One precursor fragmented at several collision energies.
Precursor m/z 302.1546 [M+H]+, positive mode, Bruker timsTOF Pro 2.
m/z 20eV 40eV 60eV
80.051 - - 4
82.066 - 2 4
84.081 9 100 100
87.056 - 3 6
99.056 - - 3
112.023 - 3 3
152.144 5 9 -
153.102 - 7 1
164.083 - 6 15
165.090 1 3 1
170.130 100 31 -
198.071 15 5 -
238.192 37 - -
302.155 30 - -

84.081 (C5H10N+) becomes the base peak at high energy, while 170.130 (C8H16N3O+) holds that role at low energy.
Label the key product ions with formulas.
198.071 C8H12N3OS+, 170.130 C8H16N3O+, 84.081 C5H10N+
Provide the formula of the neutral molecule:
C13H23N3O3S
Deduced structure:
C1(C)CC(S(=O)(=O)N2CCCC(N3CCNC3=O)C2)C1
